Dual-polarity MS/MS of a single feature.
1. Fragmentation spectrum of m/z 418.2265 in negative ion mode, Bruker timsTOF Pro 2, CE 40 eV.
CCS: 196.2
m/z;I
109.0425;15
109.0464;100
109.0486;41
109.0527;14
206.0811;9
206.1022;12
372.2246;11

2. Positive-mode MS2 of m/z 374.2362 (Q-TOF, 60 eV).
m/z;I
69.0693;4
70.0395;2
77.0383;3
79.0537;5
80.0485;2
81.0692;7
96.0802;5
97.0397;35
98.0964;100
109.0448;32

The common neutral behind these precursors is 373.2283 from 418.2265 as [M+HCOO]-; 373.2289 from 374.2362 as [M+H]+.
{"formula": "C20H28FN5O", "fragments": "from the [M+HCOO]- precursor, 109.0464 C7H6F-", "smiles": "CC(C)C(Cc1ccc(F)cc1)NC(=O)N1CCC(Cn2ccnn2)CC1"}
